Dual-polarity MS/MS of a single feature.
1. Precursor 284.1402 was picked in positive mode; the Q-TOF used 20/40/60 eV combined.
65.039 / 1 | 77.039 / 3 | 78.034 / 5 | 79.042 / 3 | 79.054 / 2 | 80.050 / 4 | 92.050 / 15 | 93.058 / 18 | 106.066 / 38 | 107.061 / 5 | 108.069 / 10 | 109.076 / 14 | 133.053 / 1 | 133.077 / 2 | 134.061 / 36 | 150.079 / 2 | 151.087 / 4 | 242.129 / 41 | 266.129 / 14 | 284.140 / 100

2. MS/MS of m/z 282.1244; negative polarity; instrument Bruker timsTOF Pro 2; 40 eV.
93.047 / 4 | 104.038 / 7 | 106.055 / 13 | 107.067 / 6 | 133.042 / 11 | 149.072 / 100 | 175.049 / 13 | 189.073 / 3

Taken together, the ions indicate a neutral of 283.1329 from 284.1402 as [M+H]+; 283.1317 from 282.1244 as [M-H]-.
1. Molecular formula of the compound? C16H17N3O2
2. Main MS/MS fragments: from the [M+H]+ precursor, 242.129 C14H16N3O+; 134.061 C8H8NO+; 106.066 C7H8N+; 93.058 C6H7N+; 92.050 C6H6N+
3. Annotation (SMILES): C(CC(=O)Nc1ccc(NC(C)=O)cc1)c1cccnc1
